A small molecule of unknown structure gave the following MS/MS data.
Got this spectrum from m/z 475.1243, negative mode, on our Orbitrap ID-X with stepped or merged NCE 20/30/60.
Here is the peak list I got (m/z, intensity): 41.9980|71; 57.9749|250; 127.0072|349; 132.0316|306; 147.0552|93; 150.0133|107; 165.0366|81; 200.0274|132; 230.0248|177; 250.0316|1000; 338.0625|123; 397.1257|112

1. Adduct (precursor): [M-H]-
2. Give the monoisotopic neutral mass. 476.1318
3. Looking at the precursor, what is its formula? C25H20FN4O3S-
4. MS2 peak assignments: 200.0274 C10H3FN3O-; 41.9980 CNO-
5. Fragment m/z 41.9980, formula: CNO-
6. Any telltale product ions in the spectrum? 41.9980 = cyanate
7. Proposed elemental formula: C25H21FN4O3S
8. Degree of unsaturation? 17
9. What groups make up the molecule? amide; ketone; methoxy; thioether; benzene ring; aryl fluoride
10. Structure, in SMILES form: COc1ccccc1-n1c(CNC(=O)c2ccccc2F)nnc1SCC(=O)c1ccccc1
